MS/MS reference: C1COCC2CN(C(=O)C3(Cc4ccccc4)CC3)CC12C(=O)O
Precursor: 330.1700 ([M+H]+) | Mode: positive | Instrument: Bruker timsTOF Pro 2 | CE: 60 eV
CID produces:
high	91.0549
mid	77.0393 79.0550 103.0548 115.0547 116.0624 129.0701 131.0860
low	81.0705 94.0658 128.0623
